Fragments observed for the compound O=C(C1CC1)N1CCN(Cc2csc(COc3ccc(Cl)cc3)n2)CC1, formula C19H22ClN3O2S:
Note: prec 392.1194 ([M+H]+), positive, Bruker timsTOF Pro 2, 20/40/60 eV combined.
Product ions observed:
TALL [over 30%]	111.014 / 197.099 / 392.120
MEDIUM [5 to 30%]	110.006 / 238.009 / 265.124 / 324.093
